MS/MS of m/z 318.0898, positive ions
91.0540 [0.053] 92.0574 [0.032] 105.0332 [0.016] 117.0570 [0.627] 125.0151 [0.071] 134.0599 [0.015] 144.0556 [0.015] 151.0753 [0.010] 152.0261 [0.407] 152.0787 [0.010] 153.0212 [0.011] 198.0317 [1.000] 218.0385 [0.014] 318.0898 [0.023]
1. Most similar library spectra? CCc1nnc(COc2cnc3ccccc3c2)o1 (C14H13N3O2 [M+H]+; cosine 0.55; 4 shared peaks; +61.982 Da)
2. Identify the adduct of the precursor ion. [M+H]+
3. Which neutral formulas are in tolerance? C10H22Cl2N3O2P (-0.5 ppm), C17H16ClNO3 (+2.1 ppm), C16H16NO4P (+2.6 ppm), C10H18F2NO6P (-4.6 ppm); 30 CHNOPSFCl formulas within 5 ppm
4. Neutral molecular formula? C17H16ClNO3
5. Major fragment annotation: 198.0317 C9H9ClNO2+, 152.0261 C8H7ClN+, 117.0570 C8H7N+
6. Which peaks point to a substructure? 125.0151 = chlorobenzyl
7. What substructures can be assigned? carboxylic acid; ketone; aniline nitrogen; benzene ring; aryl chloride
8. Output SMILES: Cc1c(Cl)cccc1NC(CC(=O)c1ccccc1)C(=O)O
9. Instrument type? Orbitrap ID-X
10. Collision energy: NCE 15/20/60 merged
